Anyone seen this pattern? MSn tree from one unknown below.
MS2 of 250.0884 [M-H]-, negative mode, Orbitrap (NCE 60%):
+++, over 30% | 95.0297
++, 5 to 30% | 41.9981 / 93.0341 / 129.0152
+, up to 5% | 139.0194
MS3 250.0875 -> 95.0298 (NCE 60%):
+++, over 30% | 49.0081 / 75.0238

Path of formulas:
C13H13FNO3- -(C7H9NO3)-> C6H4F-
Q: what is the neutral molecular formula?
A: C13H14FNO3
Q: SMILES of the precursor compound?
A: C1CC(C(=O)O)CN(C(=O)c2ccc(F)cc2)C1
Q: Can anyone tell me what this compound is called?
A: 1-(4-fluorobenzoyl)piperidine-3-carboxylic Acid
